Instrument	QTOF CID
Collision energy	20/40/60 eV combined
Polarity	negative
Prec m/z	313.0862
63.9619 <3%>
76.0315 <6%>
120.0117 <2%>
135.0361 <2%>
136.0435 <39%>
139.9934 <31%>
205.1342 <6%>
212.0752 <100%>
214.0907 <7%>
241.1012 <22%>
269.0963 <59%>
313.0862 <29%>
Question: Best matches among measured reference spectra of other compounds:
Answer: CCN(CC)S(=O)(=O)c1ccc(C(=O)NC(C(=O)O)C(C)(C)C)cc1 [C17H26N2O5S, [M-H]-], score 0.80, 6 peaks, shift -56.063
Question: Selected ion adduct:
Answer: [M-H]-
Question: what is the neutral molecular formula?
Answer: C13H18N2O5S
Question: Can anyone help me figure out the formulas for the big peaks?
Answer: 269.0963 C12H17N2O3S-; 241.1012 C11H17N2O2S-; 214.0907 C10H16NO2S-; 212.0752 C10H14NO2S-; 139.9934 C6H4O2S-; 136.0435 C4H10NO2S-; 76.0315 C6H4-
Question: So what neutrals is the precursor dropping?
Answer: CO2 (carbon dioxide) to 269.0963
Question: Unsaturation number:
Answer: 6
Question: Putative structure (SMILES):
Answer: CC(C)(C)NS(=O)(=O)c1ccc(C(=O)NCC(=O)O)cc1
